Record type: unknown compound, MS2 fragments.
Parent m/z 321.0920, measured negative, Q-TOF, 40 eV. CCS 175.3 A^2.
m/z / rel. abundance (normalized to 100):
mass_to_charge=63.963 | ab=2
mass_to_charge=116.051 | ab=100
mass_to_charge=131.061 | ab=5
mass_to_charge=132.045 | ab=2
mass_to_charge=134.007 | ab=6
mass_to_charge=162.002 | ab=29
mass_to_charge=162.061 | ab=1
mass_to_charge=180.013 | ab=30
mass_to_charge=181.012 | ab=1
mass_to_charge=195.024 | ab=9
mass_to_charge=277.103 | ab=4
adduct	[M-H]-
formula	C15H18N2O4S
rdbe	8
groups	carboxylic acid, nitrile, sulfonamide, benzene ring, piperidine
smiles	Cc1ccc(C#N)cc1S(=O)(=O)N1CCC(C(=O)O)C(C)C1
